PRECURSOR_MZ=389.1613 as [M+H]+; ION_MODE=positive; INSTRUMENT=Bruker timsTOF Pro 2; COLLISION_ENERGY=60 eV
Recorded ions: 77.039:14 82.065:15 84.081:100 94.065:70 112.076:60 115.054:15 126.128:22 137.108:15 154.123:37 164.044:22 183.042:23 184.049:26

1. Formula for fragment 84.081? C5H10N+
2. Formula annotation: C19H24ClF3N2O
3. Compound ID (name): N-{1-[2-chloro-5-(trifluoromethyl)phenyl]cyclopropyl}-1-(propan-2-yl)piperidine-4-carboxamide
4. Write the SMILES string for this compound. CC(C)N1CCC(C(=O)NC2(c3cc(C(F)(F)F)ccc3Cl)CC2)CC1
